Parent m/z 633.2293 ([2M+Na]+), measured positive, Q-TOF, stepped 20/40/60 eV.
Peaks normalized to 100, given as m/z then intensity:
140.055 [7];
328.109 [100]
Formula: C15H19N3O2S
Fragment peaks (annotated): 328.109 C15H19N3NaO2S+
Rings/DBs: 8
